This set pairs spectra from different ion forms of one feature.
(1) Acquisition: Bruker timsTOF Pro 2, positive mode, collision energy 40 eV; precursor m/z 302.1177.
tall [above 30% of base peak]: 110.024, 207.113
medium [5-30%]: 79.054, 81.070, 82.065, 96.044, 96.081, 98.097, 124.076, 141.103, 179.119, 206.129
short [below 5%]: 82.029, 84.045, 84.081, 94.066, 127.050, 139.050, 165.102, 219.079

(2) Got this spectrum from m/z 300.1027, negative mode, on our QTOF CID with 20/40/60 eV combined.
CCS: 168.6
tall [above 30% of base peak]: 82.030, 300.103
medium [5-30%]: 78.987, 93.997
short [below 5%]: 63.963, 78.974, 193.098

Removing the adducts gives 301.1104 from 302.1177 as [M+H]+; 301.1100 from 300.1027 as [M-H]-.
FORMULA: C12H19N3O4S
FRAGMENTS: from the [M+H]+ precursor, 207.113 C11H15N2O2+, 141.103 C7H13N2O+, 124.076 C7H10NO+, 110.024 C5H4NO2+, 81.070 C6H9+
NAME: N-{[1-(5-methyl-1,2-oxazole-3-carbonyl)piperidin-2-yl]methyl}methanesulfonamide
SMILES: Cc1cc(C(=O)N2CCCCC2CNS(C)(=O)=O)no1
